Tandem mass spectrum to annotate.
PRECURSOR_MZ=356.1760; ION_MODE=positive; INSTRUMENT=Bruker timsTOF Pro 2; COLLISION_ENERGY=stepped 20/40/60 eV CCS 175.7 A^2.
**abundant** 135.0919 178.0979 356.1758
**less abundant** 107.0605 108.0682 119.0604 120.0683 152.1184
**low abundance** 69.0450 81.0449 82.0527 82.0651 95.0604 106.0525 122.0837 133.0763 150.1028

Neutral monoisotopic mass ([M+H]+): 356.1760 - 1.0073 = 355.1687 Da
Of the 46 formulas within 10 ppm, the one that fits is C15H25N5O3S (+2.6 ppm, RDBE 6).
Candidate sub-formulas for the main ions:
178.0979 C9H12N3O+, loss of C6H14N2O2S
152.1184 C8H14N3+, loss of C7H12N2O3S
135.0919 C8H11N2+, loss of C7H15N3O3S
120.0683 C7H8N2+, loss of C8H18N3O3S
107.0605 C6H7N2+, loss of C9H19N3O3S
Putative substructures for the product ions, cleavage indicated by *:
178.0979 *C(=O)N1CCC(c2ncc[nH]2)CC1
152.1184 *N1CCC(c2ncc[nH]2)CC1
135.0919 *CCC(CC*)c1ncc[nH]1
Correct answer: CS(=O)(=O)N1CCC(CNC(=O)N2CCC(c3ncc[nH]3)CC2)C1 with formula C15H25N5O3S
